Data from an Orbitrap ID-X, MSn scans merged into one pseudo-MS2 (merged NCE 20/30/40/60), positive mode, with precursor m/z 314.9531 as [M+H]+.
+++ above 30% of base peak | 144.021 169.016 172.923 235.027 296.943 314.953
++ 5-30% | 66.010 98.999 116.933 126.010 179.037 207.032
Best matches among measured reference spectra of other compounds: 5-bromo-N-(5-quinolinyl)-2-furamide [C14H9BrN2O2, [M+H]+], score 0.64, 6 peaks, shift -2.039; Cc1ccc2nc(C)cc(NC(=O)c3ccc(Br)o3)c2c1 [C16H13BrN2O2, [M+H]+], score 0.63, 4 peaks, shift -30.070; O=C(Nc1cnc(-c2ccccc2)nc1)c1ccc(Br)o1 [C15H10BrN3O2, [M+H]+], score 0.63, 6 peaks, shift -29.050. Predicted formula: C11H8BrClN2O2. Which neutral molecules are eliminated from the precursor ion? H2O (water) to 296.943, BrH (hydrogen bromide) to 235.027. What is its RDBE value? 8. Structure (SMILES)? Cc1nc(NC(=O)c2ccc(Br)o2)ccc1Cl.
